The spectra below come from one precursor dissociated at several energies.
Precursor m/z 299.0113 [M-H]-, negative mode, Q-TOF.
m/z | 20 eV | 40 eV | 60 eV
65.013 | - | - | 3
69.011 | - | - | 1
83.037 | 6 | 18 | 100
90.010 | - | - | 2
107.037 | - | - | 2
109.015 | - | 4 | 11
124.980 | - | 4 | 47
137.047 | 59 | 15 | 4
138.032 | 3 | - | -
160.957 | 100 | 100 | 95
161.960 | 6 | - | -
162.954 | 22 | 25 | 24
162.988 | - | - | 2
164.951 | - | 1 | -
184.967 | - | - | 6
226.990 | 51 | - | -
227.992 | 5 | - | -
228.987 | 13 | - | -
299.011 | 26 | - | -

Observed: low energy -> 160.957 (C6H3Cl2O-) base peak; high energy -> 83.037 (C2H3N4-) base peak.
1. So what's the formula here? C11H10Cl2N4O2
2. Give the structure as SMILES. N(C(=O)C(C)Oc1cccc(Cl)c1Cl)c1nnc[nH]1
